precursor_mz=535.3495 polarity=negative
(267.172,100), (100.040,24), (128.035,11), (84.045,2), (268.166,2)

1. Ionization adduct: [2M-H]-
2. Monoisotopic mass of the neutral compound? 268.1787
3. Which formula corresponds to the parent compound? C14H24N2O3
4. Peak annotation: 267.172 C14H23N2O3-, 128.035 C5H6NO3-, 100.040 C4H6NO2-
5. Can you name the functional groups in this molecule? carboxylic acid, amide, tertiary amine, piperidine
6. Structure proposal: CN(CC(=O)O)CC(=O)N1CCCC2CCCCC21
7. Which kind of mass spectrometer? Bruker timsTOF Pro 2
8. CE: stepped 20/40/60 eV
9. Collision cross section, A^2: 234.9
